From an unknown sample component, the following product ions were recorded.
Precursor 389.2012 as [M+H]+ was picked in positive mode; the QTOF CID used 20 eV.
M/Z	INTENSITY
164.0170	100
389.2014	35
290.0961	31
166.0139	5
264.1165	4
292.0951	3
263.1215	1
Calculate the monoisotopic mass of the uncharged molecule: 388.1933
Top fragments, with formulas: 290.0961 C14H16N3O2S+, 264.1165 C13H18N3OS+, 164.0170 C8H6NOS+
What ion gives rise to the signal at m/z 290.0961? C14H16N3O2S+
MolecularFormula: C20H28N4O2S
Structure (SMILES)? O=C(NC1CCCCC1)NC1CCN(Cc2cnc(-c3ccco3)s2)CC1
